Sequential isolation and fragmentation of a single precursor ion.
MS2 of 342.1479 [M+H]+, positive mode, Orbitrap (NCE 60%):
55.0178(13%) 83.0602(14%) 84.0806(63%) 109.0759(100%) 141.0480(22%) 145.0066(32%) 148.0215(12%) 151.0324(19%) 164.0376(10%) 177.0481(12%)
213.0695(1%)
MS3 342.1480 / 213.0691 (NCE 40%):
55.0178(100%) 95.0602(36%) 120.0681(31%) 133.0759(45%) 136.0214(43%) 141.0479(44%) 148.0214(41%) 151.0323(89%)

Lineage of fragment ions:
C15H24N3O4S+, minus C6H11NO2 gives C9H13N2O2S+
formula	C15H23N3O4S
smiles	Cn1cc(S(=O)(=O)N2CCCCC2C(=O)O)c(C2CCCC2)n1
